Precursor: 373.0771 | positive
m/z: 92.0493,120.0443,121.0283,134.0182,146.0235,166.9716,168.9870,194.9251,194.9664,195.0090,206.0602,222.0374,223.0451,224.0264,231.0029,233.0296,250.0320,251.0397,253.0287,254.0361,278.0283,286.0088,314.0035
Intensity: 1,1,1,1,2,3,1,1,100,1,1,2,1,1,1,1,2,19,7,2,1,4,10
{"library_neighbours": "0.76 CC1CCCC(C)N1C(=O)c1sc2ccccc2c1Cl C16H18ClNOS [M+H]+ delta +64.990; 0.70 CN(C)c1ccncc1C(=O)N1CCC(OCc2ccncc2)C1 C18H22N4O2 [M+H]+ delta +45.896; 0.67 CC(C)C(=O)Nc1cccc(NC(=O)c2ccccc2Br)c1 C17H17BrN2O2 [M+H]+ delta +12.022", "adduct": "[M+H]+", "formula": "C19H17ClN2O2S", "fragments": "314.0035 C16H9ClNO2S+; 286.0088 C15H9ClNOS+; 194.9664 C9H4ClOS+; 166.9716 C8H4ClS+", "name": "3-chloro-N-{3-[(isopropylamino)carbonyl]phenyl}-1-benzothiophene-2-carboxamide", "smiles": "CC(C)NC(=O)c1cccc(NC(=O)c2sc3ccccc3c2Cl)c1", "instrument": "Orbitrap ID-X", "collision_energy": "NCE 60%"}
